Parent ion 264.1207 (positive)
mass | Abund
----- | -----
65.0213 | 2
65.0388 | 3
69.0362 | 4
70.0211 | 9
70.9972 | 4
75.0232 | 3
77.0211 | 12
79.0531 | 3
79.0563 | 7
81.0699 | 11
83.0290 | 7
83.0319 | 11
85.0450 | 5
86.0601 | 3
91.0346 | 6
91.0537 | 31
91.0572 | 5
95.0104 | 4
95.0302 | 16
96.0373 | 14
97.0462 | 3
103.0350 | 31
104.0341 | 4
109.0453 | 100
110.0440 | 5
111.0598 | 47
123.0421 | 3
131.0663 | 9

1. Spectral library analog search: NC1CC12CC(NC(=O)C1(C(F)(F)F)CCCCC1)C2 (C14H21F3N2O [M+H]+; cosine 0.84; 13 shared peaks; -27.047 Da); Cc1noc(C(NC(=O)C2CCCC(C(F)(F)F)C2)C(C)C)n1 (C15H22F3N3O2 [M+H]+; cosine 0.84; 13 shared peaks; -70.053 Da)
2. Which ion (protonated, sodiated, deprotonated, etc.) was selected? [M+H-H2O]+
3. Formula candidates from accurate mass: C12H18F3NO3 (+0.4 ppm), C10H15N7O3 (+1.2 ppm), C14H19NO5 (-8.3 ppm), C12H24ClNO2S (+8.4 ppm), C10H17F6NO (+9.1 ppm); 19 CHNOPSFCl formulas within 10 ppm
4. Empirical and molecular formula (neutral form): C12H18F3NO3
5. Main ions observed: 111.0598 C7H8F+, 109.0453 C7H6F+, 103.0350 C5H5F2+
6. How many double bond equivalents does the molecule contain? 3
7. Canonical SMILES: CC(CNC(=O)C1CCCCC1C(F)(F)F)C(=O)O
8. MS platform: Bruker timsTOF Pro 2
9. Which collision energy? 60 eV
10. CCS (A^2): 151.4
